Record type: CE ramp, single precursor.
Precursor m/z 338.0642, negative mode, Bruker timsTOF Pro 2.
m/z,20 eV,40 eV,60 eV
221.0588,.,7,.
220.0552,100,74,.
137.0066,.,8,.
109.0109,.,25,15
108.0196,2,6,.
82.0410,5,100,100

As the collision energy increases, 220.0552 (C10H10N3OS-) gives way to 82.0410 (C3H4N3-) as the dominant ion.
1. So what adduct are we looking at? [M-H]-
2. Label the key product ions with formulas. 220.0552 C10H10N3OS-, 109.0109 C6H5S-, 82.0410 C3H4N3-
3. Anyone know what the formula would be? C14H17N3O3S2
4. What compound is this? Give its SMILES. O=C(CCc1ccsc1)Nc1ccnn1C1CCS(=O)(=O)C1
